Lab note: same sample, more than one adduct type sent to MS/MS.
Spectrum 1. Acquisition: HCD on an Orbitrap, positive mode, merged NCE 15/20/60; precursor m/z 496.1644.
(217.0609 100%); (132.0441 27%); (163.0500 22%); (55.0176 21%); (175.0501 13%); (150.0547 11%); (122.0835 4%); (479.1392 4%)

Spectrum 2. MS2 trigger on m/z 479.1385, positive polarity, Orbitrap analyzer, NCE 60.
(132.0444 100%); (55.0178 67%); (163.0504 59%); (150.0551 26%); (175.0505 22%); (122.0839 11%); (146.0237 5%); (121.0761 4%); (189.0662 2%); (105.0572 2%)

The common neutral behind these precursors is 478.1306 from 496.1644 as [M+NH4]+; 478.1312 from 479.1385 as [M+H]+.
{"formula": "C24H22N4O5S", "fragments": "from the [M+H]+ precursor, 175.0505 C9H7N2O2+, 163.0504 C8H7N2O2+, 132.0444 C8H6NO+, 122.0839 C7H10N2+, 55.0178 C3H3O+", "smiles": "c1ccccc1S(=O)(=O)Nc1cc(NC(=O)CCn2c(=O)[nH]c(=O)c3ccccc32)ccc1C"}
